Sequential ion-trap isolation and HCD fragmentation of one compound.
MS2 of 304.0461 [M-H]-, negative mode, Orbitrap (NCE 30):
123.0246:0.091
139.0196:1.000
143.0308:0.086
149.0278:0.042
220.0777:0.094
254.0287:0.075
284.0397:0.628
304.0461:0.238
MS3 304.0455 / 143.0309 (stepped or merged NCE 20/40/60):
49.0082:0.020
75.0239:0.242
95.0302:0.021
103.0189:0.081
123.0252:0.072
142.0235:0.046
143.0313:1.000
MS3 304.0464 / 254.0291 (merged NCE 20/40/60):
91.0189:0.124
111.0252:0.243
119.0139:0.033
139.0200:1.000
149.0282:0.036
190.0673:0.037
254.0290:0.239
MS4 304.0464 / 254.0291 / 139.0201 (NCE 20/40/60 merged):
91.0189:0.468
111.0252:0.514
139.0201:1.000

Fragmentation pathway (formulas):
C12H12F2NO4S-, minus CH3FO gives C11H9FNO3S-
Q: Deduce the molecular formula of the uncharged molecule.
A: C12H13F2NO4S
Q: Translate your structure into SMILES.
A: Cc1cc(F)c(S(=O)(=O)NC(=O)C2(C)COC2)cc1F
